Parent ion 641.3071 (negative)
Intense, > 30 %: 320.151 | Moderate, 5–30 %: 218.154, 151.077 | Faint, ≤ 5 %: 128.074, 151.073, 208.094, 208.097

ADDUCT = [2M-H]-
FORMULA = C17H23NO5
RDBE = 7
SMILES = CCCOc1ccc(OCC(=O)N2CCCC(C(=O)O)C2)cc1
INSTRUMENT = Bruker timsTOF Pro 2
COLLISION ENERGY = 40 eV
CCS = 243.6
